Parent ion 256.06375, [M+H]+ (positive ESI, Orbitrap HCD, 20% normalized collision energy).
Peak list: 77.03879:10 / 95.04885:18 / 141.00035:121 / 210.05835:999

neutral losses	CH2O2 (formic acid (or H2O + CO)) to 210.05835
formula	C11H13NO4S
smiles	O=C(O)C1CCCN1S(=O)(=O)c1ccccc1
